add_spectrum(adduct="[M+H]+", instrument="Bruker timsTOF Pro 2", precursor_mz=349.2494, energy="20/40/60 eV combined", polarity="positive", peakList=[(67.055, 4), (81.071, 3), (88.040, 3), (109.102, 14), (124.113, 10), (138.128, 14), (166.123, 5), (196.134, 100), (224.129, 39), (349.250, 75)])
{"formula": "C20H32N2O3", "smiles": "O=C(COCC(=O)N1CCC2CCCCC21)N1CCC2CCCCC21"}
